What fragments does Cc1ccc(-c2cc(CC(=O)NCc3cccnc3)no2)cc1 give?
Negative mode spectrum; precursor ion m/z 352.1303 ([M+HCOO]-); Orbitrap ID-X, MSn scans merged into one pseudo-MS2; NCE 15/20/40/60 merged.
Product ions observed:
# Tall (>30%)
44.9976; 214.0746 [C12H10N2O2-]; 306.1247 [C18H16N3O2-]
# Medium (5-30%)
172.0766 [C11H10NO-]; 213.0667 [C12H9N2O2-]
# Short (<5%)
41.9983 [CNO-]; 95.0249 [C4H3N2O-]; 117.0708
